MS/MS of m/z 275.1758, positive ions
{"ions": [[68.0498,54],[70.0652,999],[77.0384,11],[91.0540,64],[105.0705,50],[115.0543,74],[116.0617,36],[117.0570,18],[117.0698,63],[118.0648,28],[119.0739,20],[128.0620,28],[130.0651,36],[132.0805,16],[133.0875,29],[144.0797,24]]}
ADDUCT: [M+H]+
NEUTRAL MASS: 274.1681
FORMULA: C16H22N2O2
RDBE: 7
SMILES: Cc1ccccc1C1CN(C(=O)C2CCCN2)CCO1
NAME: 2-(2-methylphenyl)-4-(pyrrolidine-2-carbonyl)morpholine
INSTRUMENT: Bruker timsTOF Pro 2
COLLISION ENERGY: 60 eV
CCS: 161.8
